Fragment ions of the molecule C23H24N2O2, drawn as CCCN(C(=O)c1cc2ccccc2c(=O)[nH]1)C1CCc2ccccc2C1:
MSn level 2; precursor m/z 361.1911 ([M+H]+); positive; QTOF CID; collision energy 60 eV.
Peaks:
# >30%
89.0390 [C7H5+], 91.0547 [C7H7+], 131.0862 [C10H11+], 144.0449 [C9H6NO+]
# 5-30%
115.0546 [C9H7+], 116.0625 [C9H8+], 117.0341, 129.0705 [C10H9+], 171.0562 [C10H7N2O+]
# <5%
103.0547 [C8H7+], 128.0631 [C10H8+], 153.0454 [C10H5N2+]
